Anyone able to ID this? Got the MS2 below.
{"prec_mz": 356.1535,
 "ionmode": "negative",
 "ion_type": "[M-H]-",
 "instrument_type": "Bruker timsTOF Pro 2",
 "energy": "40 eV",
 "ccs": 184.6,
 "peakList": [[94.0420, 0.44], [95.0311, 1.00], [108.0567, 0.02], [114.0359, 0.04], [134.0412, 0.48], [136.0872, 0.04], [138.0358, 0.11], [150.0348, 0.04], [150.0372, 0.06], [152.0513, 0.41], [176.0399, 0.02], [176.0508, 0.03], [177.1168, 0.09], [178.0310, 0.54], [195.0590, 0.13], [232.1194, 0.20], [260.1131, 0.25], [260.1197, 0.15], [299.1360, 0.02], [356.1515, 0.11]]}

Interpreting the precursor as [M-H]- gives M = 356.1535 + 1.0073, i.e. 357.1608 Da.
Accurate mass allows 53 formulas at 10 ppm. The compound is C18H20FN5O2 (+1.9 ppm, 11 rings plus double bonds).
Here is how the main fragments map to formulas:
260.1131 C12H14N5O2-, loss of C6H5F
232.1194 C11H14N5O-, loss of C7H5FO
195.0590 C9H8FN2O2-, loss of C9H11N3
178.0310 C9H5FNO2-, loss of C9H14N4
152.0513 C8H7FNO-, loss of C10H12N4O
134.0412 C8H5FN-, loss of C10H14N4O2
95.0311 C6H4F-, loss of C12H15N5O2
Possible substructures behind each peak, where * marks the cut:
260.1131 *C(=O)NCC(=O)NC1CCCN(c2ncccn2)C1
232.1194 *NCC(=O)NC1CCCN(c2ncccn2)C1
195.0590 *NC(=O)CNC(=O)c1ccc(F)cc1
178.0310 *C(=O)CNC(=O)c1ccc(F)cc1
Identified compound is 2-[(4-fluorophenyl)formamido]-N-[1-(pyrimidin-2-yl)piperidin-3-yl]acetamide; C18H20FN5O2; O=C(CNC(=O)c1ccc(F)cc1)NC1CCCN(c2ncccn2)C1
